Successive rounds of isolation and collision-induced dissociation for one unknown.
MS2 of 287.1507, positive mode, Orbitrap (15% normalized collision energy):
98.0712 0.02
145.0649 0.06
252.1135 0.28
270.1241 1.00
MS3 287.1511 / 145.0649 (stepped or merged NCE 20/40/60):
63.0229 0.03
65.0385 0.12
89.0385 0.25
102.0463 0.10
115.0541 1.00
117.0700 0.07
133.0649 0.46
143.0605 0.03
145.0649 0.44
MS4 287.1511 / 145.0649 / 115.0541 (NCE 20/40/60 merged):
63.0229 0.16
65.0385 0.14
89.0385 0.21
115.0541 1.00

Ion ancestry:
C15H19N4O2+, minus C5H10N4O gives C10H9O+, minus CH2O gives C9H7+
Question: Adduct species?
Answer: [M+H]+
Question: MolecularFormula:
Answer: C15H18N4O2
Question: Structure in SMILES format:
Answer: COc1cccc2c1CCC2(N)C(=O)Nc1ccn(C)n1
